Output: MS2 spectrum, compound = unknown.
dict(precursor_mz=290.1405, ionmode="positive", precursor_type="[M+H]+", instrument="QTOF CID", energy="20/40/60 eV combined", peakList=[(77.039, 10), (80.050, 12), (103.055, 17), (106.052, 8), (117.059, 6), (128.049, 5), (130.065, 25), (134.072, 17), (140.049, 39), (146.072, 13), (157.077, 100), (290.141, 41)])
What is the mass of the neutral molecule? 289.1327. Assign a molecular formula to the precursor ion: C17H16N5+. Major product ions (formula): 157.077 C10H9N2+, 146.072 C8H8N3+, 140.049 C10H6N+, 134.072 C7H8N3+, 77.039 C6H5+. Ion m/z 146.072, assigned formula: C8H8N3+. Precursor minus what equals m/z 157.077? C7H7N3. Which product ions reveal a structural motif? 77.039 = phenyl. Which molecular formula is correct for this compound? C17H15N5. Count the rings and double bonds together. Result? 13. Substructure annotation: aniline nitrogen; benzene ring; pyrazole. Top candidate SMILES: c1ccc(-c2n[nH]cc2CNc2ccc3[nH]ncc3c2)cc1.
